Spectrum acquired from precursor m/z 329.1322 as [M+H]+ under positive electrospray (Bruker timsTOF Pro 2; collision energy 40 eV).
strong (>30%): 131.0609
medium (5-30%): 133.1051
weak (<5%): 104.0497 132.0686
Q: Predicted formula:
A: C18H20N2O2S
Q: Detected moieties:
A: aniline nitrogen, nitrile, sulfonamide, benzene ring
Q: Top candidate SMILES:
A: O=S(=O)(c1ccc(C(C)(C)C)cc1)N(CC#N)c1ccccc1
